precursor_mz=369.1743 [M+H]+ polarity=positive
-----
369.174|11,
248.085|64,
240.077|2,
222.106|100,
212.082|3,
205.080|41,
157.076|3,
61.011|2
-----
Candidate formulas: C20H24N4OS (-0.2 ppm), C10H22F2N10OS (+0.9 ppm), C11H24F4N4O5 (-3.4 ppm), C13H21FN10S (+4.0 ppm), C13H26F5N2O2P (+4.9 ppm); 36 CHNOPSFCl formulas within 5 ppm. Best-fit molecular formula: C20H24N4OS. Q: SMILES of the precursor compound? O=C(NCCc1ccccc1)NC(CCSC)c1nc2ccccc2[nH]1. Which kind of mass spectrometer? Orbitrap ID-X. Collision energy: 20% (normalized).
